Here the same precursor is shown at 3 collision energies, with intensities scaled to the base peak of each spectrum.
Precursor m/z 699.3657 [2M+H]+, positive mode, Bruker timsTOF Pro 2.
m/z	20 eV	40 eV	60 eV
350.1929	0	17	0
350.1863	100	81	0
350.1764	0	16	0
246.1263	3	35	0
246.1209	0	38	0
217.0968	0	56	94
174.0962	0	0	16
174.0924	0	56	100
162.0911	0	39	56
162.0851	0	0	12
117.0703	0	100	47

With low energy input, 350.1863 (C21H24N3O2+) is the prominent product ion; with high energy input, 174.0924 (C11H12NO+) is.
1. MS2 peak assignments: 350.1863 C21H24N3O2+; 217.0968 C12H13N2O2+; 174.0924 C11H12NO+; 162.0911 C10H12NO+; 117.0703 C9H9+
2. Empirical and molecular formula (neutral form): C21H23N3O2
3. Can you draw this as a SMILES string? O=C1CCCN1c1ccc(CNC(=O)N2CCC2c2ccccc2)cc1
